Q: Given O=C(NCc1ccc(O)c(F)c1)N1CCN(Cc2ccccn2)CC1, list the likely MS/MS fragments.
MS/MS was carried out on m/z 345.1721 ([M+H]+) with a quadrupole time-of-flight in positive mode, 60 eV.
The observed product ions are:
strong (>30%): 70.065 [C4H8N+] 84.068 [C4H8N2+] 92.050 [C6H6N+] 99.092 [C5H11N2+] 125.040 [C7H6FO+] 135.092 [C8H11N2+]
medium (5-30%): 77.039 [C6H5+] 80.049 [C5H6N+] 85.076 [C4H9N2+] 94.065 [C6H8N+] 106.066 178.134 [C10H16N3+]
